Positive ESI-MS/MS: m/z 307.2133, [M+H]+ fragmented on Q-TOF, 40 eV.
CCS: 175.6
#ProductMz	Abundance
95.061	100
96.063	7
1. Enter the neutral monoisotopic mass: 306.2056
2. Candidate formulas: C16H26N4O2 (+1.5 ppm), C16H34OS2 (+3.0 ppm), C11H27ClN8 (+4.3 ppm), C9H23FN10O (+6.5 ppm), C14H25F3N4 (+9.4 ppm); 11 CHNOPSFCl formulas within 10 ppm
3. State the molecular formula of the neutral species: C16H26N4O2
4. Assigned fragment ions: 95.061 C5H7N2+
5. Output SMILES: Cn1cc(CN2CCCN(C(=O)C3CC(C)(O)C3)CC2)cn1
